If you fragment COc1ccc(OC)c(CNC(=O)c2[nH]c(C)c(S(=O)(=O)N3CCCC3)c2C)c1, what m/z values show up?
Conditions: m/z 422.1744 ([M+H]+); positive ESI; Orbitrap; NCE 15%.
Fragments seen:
151.075	100	C9H11O2+
255.080	7	C11H15N2O3S+
168.102	5	C9H14NO2+
422.173	5	C20H28N3O5S+
379.168	4
315.207	2
